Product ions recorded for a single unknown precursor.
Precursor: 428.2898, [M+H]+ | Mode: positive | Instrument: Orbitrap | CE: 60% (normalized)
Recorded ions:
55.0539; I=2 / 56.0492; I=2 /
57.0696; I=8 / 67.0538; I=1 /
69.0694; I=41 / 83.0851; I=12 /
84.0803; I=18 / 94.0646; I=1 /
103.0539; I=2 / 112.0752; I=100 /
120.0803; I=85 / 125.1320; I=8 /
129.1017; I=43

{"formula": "C25H37N3O3", "smiles": "CC(C)C1CCC(C(=O)NC(Cc2ccccc2)C(=O)N2CCC(C(N)=O)CC2)CC1"}
